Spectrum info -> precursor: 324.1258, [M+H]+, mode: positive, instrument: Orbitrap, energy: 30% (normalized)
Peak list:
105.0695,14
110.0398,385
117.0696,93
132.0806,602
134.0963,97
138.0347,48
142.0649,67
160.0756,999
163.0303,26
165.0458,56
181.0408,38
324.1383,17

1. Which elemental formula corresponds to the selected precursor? C17H15FN5O+
2. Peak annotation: 160.0756 C10H10NO+, 142.0649 C10H8N+, 134.0963 C9H12N+, 132.0806 C9H10N+, 117.0696 C9H9+
3. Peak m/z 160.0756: C10H10NO+
4. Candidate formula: C17H14FN5O
5. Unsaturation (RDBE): 13
6. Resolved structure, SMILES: O=C(c1nnn(-c2ccc(F)cc2)n1)N1CCc2ccccc2C1
